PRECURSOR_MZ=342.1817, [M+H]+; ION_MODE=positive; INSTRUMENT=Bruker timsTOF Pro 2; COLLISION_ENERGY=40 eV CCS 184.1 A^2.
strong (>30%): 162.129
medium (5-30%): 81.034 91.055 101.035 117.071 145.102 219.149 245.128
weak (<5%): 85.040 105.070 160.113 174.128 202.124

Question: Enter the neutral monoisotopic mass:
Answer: 341.1739
Question: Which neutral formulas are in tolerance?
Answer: C11H25ClFN7O2 (+0.6 ppm), C19H23N3O3 (+1.4 ppm), C16H24FN3O4 (-1.9 ppm), C9H24FN9O2S (-3.9 ppm), C13H25F2N3O5 (-5.3 ppm); 43 CHNOPSFCl formulas within 10 ppm
Question: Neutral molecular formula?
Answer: C19H23N3O3
Question: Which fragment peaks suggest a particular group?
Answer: 91.055 = benzyl/tropylium
Question: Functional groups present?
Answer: amide, urea, benzene ring, pyrrolidine, furan
Question: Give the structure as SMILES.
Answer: O=C(CNC(=O)N1CCC(Cc2ccccc2)C1)NCc1ccco1
